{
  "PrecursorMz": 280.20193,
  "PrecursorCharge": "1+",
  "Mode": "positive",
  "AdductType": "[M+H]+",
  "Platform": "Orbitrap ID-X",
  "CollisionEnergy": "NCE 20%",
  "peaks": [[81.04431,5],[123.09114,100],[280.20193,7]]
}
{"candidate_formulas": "C15H25N3O2 (-0.1 ppm), C8H25N9S (-2.5 ppm), C10H26ClN7 (+3.0 ppm); 4 CHNOPSFCl formulas within 5 ppm", "formula": "C15H25N3O2", "smiles": "CC(C)n1cc(CN2CCCC(CCC(=O)O)C2)cn1"}
